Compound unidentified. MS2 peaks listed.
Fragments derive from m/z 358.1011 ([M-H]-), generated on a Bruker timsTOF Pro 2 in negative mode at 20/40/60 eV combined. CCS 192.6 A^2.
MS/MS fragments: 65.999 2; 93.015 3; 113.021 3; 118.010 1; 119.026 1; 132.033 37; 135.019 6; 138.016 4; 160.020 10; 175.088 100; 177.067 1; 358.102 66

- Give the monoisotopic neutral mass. 359.1081
- What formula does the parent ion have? C18H14F2N3O3-
- Propose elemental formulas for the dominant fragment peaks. 160.020 C9H3FNO-, 135.019 C6H3N2O2-, 93.015 C6H2F-
- Which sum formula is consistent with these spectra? C18H15F2N3O3
- What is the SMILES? CC(C)Oc1ccc(NC(=O)c2cc(-c3c(F)cccc3F)no2)cn1
- What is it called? 3-(2,6-difluorophenyl)-N-[6-(propan-2-yloxy)pyridin-3-yl]-1,2-oxazole-5-carboxamide
